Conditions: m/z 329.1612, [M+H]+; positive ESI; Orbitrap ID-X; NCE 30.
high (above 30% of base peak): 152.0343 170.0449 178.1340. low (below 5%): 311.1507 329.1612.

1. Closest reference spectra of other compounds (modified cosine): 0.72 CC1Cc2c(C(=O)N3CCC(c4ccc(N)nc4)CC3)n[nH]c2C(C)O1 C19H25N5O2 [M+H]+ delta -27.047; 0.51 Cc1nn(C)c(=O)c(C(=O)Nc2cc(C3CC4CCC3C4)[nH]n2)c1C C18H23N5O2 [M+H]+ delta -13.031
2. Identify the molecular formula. C17H20N4O3
3. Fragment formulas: 178.1340 C10H16N3+, 152.0343 C7H6NO3+
4. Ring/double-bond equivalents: 10
5. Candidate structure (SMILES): COc1cc[nH]c(=O)c1C(=O)Nc1cc(C2CC3CCC2C3)[nH]n1
